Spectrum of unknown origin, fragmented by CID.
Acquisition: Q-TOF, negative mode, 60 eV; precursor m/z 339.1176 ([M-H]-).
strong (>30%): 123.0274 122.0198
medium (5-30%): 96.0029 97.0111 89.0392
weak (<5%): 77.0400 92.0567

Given [M-H]-, one obtains M = 339.1176 + 1.0073 = 340.1249 Da.
Taking C19H20N2O2S from the 70 candidates at 10 ppm (+1.0 ppm error, RDBE 11).
Which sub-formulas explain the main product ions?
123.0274 C7H7S-, loss of C12H12N2O2
122.0198 C7H6S-, loss of C12H13N2O2
97.0111 C5H5S-, loss of C14H14N2O2
96.0029 C5H4S-, loss of C14H15N2O2
89.0392 C7H5-, loss of C12H14N2O2S
Structure: O=C(Nc1cccc(CN2CCCC2=O)c1)c1sccc1C1CC1 (C19H20N2O2S).
